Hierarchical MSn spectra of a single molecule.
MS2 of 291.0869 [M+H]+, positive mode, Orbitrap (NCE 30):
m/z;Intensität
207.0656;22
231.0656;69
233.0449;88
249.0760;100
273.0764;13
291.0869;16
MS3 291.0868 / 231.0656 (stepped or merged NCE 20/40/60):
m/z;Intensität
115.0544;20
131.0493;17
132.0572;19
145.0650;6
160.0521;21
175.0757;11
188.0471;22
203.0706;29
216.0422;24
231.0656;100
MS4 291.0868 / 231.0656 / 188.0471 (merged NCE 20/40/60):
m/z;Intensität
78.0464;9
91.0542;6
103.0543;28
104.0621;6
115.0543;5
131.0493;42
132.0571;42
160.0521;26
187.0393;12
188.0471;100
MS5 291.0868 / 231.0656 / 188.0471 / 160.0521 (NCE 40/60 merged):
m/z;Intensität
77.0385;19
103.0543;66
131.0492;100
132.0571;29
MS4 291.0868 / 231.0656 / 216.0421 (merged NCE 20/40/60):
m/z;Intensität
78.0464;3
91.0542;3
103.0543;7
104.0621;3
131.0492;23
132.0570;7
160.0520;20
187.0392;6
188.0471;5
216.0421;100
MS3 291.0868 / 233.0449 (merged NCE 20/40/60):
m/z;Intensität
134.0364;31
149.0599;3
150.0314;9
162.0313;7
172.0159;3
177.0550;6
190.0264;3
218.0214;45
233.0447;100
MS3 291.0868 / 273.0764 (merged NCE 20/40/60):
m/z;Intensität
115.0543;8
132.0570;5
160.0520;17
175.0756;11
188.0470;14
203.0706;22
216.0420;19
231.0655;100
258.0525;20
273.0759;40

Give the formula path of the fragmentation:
C15H15O6+, minus C2H4O2 gives C13H11O4+, minus C2H3O gives C11H8O3+, minus CO gives C10H8O2+
C15H15O6+, minus C2H4O2 gives C13H11O4+, minus CH3 gives C12H8O4+
C15H15O6+, minus C3H6O gives C12H9O5+
C15H15O6+, minus H2O gives C15H13O5+
{"formula": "C15H14O6", "class": "Naphthopyranones", "name": "O8-Demethylfonsecin B", "smiles": "COc1cc(O)cc2cc3c(c(O)c12)C(=O)CC(C)(O)O3", "reported_from": "Aspergillus carbonarius, Aspergillus tubingensis, Aspergillus niger, Aspergillus fonsecaeus"}
